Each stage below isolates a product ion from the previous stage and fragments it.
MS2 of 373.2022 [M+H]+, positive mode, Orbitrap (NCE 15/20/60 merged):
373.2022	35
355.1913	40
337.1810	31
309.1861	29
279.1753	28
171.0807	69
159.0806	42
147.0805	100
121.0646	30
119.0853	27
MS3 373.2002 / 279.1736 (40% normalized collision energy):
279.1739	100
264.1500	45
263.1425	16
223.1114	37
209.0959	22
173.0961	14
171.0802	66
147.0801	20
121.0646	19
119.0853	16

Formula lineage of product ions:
C22H29O5+, minus C2H6O4 gives C20H23O+
Question: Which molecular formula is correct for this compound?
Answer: C22H28O5
Question: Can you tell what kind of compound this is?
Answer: Hydroxysteroids
Question: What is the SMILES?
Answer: C1CC2=CC(=O)C=CC2(C)C2C(=O)CC3(C)C(CC(C)C3(O)C(=O)CO)C12
Question: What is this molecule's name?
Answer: meprednisone
